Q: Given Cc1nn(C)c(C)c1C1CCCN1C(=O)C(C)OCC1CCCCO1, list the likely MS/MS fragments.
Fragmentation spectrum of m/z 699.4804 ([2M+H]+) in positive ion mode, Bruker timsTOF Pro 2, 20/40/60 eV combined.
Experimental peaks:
70.0653 3
81.0701 4
99.0808 10
143.1074 25
240.1599 36
252.1710 7
350.2448 100
CCS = 278.1
